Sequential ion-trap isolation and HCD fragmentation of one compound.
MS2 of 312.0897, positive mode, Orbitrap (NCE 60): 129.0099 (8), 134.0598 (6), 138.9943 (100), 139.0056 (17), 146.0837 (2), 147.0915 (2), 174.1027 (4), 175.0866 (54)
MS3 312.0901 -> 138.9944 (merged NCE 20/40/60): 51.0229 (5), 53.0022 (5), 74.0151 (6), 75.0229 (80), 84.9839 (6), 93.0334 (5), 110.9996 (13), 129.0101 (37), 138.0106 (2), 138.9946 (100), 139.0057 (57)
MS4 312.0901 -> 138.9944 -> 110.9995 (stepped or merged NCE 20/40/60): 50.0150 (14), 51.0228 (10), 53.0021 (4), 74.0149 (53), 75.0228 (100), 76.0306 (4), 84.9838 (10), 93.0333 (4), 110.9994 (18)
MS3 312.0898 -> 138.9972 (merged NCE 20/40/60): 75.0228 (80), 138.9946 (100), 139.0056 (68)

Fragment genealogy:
C17H15ClN3O+ -(C10H11N3)-> C7H4ClO+ -(CO)-> C6H4Cl+
PRECURSOR_TYPE: [M+H]+. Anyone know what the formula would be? C17H14ClN3O. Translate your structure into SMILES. Cc1nc2ccc(NC(=O)c3ccc(Cl)cc3)cc2nc1C.
